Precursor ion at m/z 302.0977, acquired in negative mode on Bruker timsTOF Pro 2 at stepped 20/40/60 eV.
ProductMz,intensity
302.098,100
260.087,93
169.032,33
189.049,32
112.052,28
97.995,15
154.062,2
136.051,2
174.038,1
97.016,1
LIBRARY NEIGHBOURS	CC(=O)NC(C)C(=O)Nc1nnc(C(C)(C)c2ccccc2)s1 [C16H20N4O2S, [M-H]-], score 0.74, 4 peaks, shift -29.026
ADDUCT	[M-H]-
CANDIDATE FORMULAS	C15H17N3O2S (+2.7 ppm), C12H16ClF2N5 (-4.1 ppm), C9H19F2N3O4S (-4.8 ppm); 44 CHNOPSFCl formulas within 10 ppm
FORMULA	C15H17N3O2S
NEUTRAL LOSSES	C2H2O (ketene) to 260.087
SMILES	CC(=O)N(C)CC(=O)Nc1nc(Cc2ccccc2)cs1
